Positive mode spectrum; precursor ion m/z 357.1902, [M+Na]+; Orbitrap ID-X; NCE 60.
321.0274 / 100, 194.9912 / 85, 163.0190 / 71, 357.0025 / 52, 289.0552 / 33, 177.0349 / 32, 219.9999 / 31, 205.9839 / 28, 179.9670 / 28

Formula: C17H26N4O3
Precursor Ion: C17H26N4NaO3+
